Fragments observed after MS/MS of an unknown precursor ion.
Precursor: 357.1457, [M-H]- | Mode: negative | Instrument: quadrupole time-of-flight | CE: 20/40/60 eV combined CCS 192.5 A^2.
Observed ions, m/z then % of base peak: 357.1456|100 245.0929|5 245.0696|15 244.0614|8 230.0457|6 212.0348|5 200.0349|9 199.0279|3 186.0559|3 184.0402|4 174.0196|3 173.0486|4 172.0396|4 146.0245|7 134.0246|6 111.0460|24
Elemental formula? C19H22N2O5. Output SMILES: COCc1ccc(C(=O)Nc2cccc(OCC(=O)N3CCCC3)c2)o1.
